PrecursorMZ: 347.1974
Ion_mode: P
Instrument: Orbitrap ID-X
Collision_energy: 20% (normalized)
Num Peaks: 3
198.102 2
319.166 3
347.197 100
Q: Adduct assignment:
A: [M+H]+
Q: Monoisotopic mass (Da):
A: 346.1906
Q: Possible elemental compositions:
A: C12H26N8O2S (+0.5 ppm), C20H22N6 (-1.4 ppm), C19H26N2O4 (+2.5 ppm); 21 CHNOPSFCl formulas within 5 ppm
Q: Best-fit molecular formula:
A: C20H22N6
Q: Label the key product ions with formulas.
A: 319.166 C18H19N6+
Q: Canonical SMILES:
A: n1cnc(C2CCC2)cc1N1CCN(c2cnc3ccccc3n2)CC1
Q: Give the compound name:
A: 2-[4-(6-Cyclobutylpyrimidin-4-yl)piperazin-1-yl]quinoxaline
